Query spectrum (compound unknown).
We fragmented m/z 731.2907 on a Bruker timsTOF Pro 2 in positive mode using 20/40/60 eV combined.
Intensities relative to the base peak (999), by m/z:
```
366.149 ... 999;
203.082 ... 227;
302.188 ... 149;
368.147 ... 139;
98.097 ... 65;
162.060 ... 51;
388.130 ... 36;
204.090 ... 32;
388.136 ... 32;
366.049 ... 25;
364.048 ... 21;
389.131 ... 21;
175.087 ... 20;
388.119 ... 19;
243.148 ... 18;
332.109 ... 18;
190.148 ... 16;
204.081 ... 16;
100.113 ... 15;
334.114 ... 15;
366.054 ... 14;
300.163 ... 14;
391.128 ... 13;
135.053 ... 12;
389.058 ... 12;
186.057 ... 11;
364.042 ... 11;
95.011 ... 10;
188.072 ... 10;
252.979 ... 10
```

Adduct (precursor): [2M+H]+. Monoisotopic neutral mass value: 365.1409. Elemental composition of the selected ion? C34H47N6O8S2+. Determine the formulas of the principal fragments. 203.082 C11H11N2O2+; 162.060 C6H12NO2S+; 98.097 C6H12N+. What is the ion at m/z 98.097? C6H12N+. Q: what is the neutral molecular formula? C17H23N3O4S. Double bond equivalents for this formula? 8. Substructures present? imide; aniline nitrogen; sulfonamide; benzene ring; piperidine. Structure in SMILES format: c1cc(NS(=O)(=O)N2CCCC(C)C2)ccc1C1CC(=O)NC(=O)C1.
